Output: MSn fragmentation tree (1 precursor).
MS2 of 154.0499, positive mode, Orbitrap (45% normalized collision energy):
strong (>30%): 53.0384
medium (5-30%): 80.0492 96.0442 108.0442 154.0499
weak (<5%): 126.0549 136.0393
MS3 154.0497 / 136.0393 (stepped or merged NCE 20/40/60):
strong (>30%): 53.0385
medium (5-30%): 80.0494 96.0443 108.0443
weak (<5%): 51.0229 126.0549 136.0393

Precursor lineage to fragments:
C7H8NO3+, minus H2O gives C7H6NO2+
{"adduct": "[M+H]+", "formula": "C7H7NO3", "name": "2-cyclopropyl-1,3-oxazole-4-carboxylic acid", "smiles": "O=C(O)c1coc(C2CC2)n1"}
